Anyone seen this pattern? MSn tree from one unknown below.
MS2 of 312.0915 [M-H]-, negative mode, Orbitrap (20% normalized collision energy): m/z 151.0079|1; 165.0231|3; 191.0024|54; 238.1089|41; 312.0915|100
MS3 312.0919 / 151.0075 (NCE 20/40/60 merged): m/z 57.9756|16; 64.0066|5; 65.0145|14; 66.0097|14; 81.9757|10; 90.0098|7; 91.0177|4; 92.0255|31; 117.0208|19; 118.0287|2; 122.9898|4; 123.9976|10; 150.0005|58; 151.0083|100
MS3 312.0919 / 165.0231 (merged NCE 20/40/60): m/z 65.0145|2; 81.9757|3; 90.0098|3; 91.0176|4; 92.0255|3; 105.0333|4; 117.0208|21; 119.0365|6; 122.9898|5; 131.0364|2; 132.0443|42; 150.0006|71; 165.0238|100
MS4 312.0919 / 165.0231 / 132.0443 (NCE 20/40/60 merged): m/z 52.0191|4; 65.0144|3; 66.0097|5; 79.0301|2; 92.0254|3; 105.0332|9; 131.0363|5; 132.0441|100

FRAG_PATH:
C15H14N5OS-, minus C10H11NO gives C5H3N4S-
C15H14N5OS-, minus C9H9NO gives C6H5N4S-, minus HS gives C6H4N4-
Chemical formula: C15H15N5OS. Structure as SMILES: Cc1cccc(C)c1NC(=O)CSc1ncnc2nc[nH]c12.
